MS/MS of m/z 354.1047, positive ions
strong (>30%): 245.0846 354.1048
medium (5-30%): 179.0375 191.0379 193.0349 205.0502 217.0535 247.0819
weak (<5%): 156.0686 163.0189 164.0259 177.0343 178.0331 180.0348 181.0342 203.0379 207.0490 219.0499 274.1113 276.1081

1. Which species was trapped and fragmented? [M+H]+
2. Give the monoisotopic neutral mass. 353.0965
3. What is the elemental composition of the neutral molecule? C16H20ClN3O2S
4. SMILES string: CS(=O)(=O)NCC1CCCN(c2ccnc3ccc(Cl)cc23)C1
5. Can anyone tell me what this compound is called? N-{[1-(6-chloroquinolin-4-yl)piperidin-3-yl]methyl}methanesulfonamide
6. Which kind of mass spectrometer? Bruker timsTOF Pro 2
7. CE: 20/40/60 eV combined
8. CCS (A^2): 175.4
